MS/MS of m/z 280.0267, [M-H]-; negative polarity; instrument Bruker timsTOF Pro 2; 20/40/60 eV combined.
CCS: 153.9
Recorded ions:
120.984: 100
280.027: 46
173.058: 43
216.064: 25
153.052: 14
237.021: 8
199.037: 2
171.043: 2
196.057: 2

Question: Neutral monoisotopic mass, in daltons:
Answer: 281.0333
Question: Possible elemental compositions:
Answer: C12H8FNO6 (+1.5 ppm), C7H11F4NO4S (-1.8 ppm), C10H10F3NO3S (+2.2 ppm), C5H11ClF3N5OS (+5.3 ppm), C15H8ClN3O (-5.7 ppm); 41 CHNOPSFCl formulas within 10 ppm
Question: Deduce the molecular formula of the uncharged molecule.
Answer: C10H10F3NO3S
Question: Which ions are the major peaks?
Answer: 237.021 C9H8F3O2S-, 120.984 C2H3NO3S-
Question: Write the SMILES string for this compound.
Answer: c1(CS(=O)(=O)CC(N)=O)cccc(C(F)(F)F)c1
Question: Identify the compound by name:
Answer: 2-{[3-(trifluoromethyl)phenyl]methanesulfonyl}acetamide
